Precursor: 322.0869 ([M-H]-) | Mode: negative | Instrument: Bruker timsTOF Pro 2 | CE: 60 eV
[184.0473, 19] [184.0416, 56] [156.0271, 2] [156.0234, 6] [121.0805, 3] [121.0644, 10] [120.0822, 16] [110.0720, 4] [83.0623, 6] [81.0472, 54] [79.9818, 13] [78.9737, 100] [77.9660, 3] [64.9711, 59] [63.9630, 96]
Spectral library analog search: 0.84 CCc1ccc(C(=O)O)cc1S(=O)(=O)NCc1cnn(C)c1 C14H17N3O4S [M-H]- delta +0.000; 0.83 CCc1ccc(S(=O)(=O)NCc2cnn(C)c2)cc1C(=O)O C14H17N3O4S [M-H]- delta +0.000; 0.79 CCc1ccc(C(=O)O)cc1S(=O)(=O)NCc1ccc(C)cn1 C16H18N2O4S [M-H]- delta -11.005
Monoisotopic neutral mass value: 323.0940
Formula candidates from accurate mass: C14H17N3O4S (+0.6 ppm), C11H18ClF4NO3 (+9.4 ppm), C10H18F4NO4P (+10.0 ppm); 65 CHNOPSFCl formulas within 10 ppm
Identify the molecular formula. C14H17N3O4S
Assign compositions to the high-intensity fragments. 81.0472 C4H5N2-; 79.9818 H2NO2S-; 78.9737 HNO2S-; 64.9711 HO2S-; 63.9630 O2S-
List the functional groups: carboxylic acid; sulfonamide; benzene ring; pyrazole
Proposed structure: Cc1cc(C(=O)O)cc(S(=O)(=O)NCc2cnn(C)c2)c1C
Which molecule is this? 3,4-dimethyl-5-{[(1-methyl-1H-pyrazol-4-yl)methyl]sulfamoyl}benzoic acid
